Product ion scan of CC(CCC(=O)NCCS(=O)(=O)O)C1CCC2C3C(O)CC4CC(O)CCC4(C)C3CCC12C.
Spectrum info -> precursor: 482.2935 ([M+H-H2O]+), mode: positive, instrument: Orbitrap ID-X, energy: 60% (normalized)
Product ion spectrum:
# big peaks [> 30 %]
81.0695 [C6H9+]; 93.0695 [C7H9+]; 95.0851 [C7H11+]; 105.0695 [C8H9+]; 107.0850 [C8H11+]; 126.0215 [C2H8NO3S+]; 133.1009 [C10H13+]
# mid-size peaks [5–30 %]
67.0539 [C5H7+]
